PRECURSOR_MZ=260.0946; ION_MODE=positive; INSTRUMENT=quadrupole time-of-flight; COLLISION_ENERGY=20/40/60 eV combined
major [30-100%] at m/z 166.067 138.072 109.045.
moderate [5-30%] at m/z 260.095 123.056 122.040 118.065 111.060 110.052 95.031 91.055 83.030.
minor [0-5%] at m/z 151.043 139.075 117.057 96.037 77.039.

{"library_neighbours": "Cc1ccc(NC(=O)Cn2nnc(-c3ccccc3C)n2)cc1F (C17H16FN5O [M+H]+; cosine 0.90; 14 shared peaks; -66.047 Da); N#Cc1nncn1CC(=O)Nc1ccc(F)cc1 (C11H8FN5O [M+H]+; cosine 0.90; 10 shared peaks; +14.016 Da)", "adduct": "[M+H]+", "candidate_formulas": "C12H10FN5O (+1.5 ppm), C11H17NO4S (-2.0 ppm), C15H9N5 (+5.9 ppm), C8H16ClF2N3O2 (-10.0 ppm); 24 CHNOPSFCl formulas within 10 ppm", "formula": "C12H10FN5O", "smiles": "C(C(=O)Nc1ccc(C)c(F)c1)n1cnnc1C#N"}
